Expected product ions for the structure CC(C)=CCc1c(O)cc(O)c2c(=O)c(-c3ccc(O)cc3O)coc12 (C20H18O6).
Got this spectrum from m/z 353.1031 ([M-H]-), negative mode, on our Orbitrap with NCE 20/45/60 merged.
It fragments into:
108.0211 <26>[C6H4O2-] 109.0652 <30> 133.0288 <77>[C8H5O2-] 133.0652 <31> 136.0159 <46> 149.0236 <43>[C8H5O3-] 151.0756 <95> 163.0028 <26> 164.0107 <28> 175.0392 <59>[C10H7O3-] 199.0393 <46>[C12H7O3-] 201.0184 <39> 226.0626 <28>[C14H10O3-] 240.0419 <22>[C14H8O4-] 267.1017 <31> 284.0319 <35>[C15H8O6-] 285.1125 <66> 297.0396 <40>[C16H9O6-] 298.0475 <73>[C16H10O6-] 353.1029 <999>[C20H17O6-]
